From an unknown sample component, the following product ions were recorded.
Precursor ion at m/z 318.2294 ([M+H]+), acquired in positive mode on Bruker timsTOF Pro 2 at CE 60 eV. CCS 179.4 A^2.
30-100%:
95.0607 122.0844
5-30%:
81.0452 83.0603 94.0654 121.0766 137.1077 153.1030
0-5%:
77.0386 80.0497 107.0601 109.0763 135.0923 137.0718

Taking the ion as [M+H]+, the neutral mass is 318.2294 - 1.0073 = 317.2221 Da.
Within 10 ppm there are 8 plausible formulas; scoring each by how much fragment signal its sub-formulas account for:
C17H27N5O +1.8 ppm, 100%
C14H28FN5O2 -1.8 ppm, 87%
C15H32N3O2P -3.4 ppm, 87%
C12H27F4N5 +5.9 ppm, 42%
C14H31N5OS -8.9 ppm, 87%
Chosen: C17H27N5O. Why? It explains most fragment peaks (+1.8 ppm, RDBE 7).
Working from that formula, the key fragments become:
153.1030 C8H13N2O+, loss of C9H15N3
137.1077 C8H13N2+, loss of C9H15N3O
122.0844 C7H10N2+, loss of C10H18N3O
121.0766 C7H9N2+, loss of C10H19N3O
95.0607 C5H7N2+, loss of C12H21N3O
94.0654 C6H8N+, loss of C11H20N4O
83.0603 C4H7N2+, loss of C13H21N3O
Possible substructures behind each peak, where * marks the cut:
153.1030 *C1CCOC1c1ccnn1C
137.1077 *Cc1c[nH]nc1C(C)(C)C
122.0844 *c1c[nH]nc1C(C)(C)C
121.0766 *c1c[nH]nc1C(C)(C)C
Taken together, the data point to Cn1nccc1C1OCCC1CNCc1c[nH]nc1C(C)(C)C (C17H27N5O).
Record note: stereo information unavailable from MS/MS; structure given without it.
